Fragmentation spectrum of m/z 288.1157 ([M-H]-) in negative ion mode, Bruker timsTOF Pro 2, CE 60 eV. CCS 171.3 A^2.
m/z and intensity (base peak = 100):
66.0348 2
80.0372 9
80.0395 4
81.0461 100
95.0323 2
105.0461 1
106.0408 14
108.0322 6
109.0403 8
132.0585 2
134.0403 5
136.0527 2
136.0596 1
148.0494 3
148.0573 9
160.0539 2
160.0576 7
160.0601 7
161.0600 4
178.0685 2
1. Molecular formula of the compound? C15H16FN3O2
2. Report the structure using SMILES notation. Cc1[nH]ncc1C(=O)N1CC(O)CC1c1ccc(F)cc1
3. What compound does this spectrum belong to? 5-(4-fluorophenyl)-1-(5-methyl-1H-pyrazole-4-carbonyl)pyrrolidin-3-ol
